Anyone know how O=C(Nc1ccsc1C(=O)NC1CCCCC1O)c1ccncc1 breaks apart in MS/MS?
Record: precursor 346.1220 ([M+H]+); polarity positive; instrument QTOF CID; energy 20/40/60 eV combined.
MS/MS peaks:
tall (above 30% of base peak) at m/z 231.0232 [C11H7N2O2S+].
medium (5-30%) at m/z 116.1078 [C6H14NO+]	151.9808 [C6H2NO2S+]	203.0282 [C10H7N2OS+]	346.1232 [C17H20N3O3S+].
short (below 5%) at m/z 98.0975 [C6H12N+]	106.0297 [C6H4NO+]	205.0440 [C10H9N2OS+].
Ion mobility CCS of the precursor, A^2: 192.9
